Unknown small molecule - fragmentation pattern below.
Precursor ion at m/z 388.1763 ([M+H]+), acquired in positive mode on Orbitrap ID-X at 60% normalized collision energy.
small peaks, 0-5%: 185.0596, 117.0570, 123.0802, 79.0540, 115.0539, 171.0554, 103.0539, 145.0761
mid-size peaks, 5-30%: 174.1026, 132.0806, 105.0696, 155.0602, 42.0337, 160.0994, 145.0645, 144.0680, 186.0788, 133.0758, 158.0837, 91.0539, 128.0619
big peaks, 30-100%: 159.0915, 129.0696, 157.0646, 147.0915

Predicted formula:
C22H21N5O2
Putative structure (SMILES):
Cc1ccc(-n2nnnc2CNC(=O)COc2ccc3ccccc3c2)cc1C
